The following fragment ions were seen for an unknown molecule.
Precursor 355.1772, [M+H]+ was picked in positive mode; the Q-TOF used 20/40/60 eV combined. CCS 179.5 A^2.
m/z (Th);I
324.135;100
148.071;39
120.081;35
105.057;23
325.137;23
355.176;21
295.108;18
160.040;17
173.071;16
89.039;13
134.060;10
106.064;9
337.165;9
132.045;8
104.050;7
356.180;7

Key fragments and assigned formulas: 324.135 C18H18N3O3+, 120.081 C8H10N+, 105.057 C7H7N+
Neutral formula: C19H22N4O3
Proposed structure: CNC(=O)c1ccc(CNC(=O)NCc2ccc(C(=O)NC)cc2)cc1
